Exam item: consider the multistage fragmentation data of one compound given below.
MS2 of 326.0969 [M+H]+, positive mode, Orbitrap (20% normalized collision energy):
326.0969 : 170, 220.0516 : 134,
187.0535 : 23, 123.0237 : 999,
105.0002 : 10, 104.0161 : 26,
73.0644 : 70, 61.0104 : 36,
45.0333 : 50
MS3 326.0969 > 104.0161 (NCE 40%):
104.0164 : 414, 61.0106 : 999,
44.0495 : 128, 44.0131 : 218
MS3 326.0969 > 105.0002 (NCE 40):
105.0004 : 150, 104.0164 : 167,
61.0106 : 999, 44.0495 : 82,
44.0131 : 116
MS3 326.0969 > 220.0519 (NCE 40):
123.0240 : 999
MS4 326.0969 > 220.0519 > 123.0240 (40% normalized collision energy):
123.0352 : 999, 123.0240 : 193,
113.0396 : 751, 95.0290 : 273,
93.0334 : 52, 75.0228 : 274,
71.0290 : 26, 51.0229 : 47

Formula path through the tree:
C14H17FN3O3S+ -(C4H10OS)-> C10H7FN3O2+ -(C3H3N3O)-> C7H4FO+
Which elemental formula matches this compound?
C14H16FN3O3S
Structure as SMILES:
c1cc(F)ccc1C(=O)NCc1nnc(SCCOCC)o1
